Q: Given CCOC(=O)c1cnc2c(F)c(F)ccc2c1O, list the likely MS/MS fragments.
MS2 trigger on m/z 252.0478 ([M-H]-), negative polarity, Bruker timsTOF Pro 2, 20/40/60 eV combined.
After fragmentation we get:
180.027:999[C9H4F2NO-] 252.048:900[C12H8F2NO3-] 224.017:200[C10H4F2NO3-] 151.024:163[C8H3F2N-] 111.011:104 131.018:77[C8H2FN-] 138.016:39 179.018:36[C9H3F2NO-] 178.011:31[C9H2F2NO-] 160.020:20[C9H3FNO-]
CCS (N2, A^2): 149.1
